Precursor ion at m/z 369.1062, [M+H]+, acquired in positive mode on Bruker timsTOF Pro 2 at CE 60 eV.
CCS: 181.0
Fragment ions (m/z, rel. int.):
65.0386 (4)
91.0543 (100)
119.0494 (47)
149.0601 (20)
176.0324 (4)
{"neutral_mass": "368.0984", "precursor_ion": "C17H16F3N2O4+", "fragments": "176.0324 C7H5F3NO+, 149.0601 C9H9O2+, 119.0494 C8H7O+, 91.0543 C7H7+, 65.0386 C5H5+", "diagnostic_ions": "91.0543 = benzyl/tropylium", "formula": "C17H15F3N2O4", "rdbe": "10", "groups": "urea, benzene ring, trifluoromethyl", "smiles": "O=C(NCCc1ccc2c(c1)OCO2)Nc1ccc(OC(F)(F)F)cc1", "name": "3-[2-(1,3-dioxaindan-5-yl)ethyl]-1-[4-(trifluoromethoxy)phenyl]urea"}
